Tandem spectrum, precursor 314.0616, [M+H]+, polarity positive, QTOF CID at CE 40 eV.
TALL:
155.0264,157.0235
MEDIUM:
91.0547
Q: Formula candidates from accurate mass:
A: C14H16ClNO3S (+1.2 ppm), C12H18ClF2NS2 (+1.9 ppm), C7H16ClF3N3O3P (-8.5 ppm), C12H15ClF3NOS (+9.0 ppm), C18H7F4N (+9.1 ppm); 71 CHNOPSFCl formulas within 10 ppm
Q: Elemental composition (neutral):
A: C14H16ClNO3S
Q: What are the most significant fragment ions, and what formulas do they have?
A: 155.0264 C8H8ClO+, 91.0547 C7H7+
Q: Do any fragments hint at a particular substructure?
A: 91.0547 = benzyl/tropylium
Q: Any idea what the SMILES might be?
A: o1c(CS(=O)Cc2ccc(OC)cc2Cl)nc(C)c1C
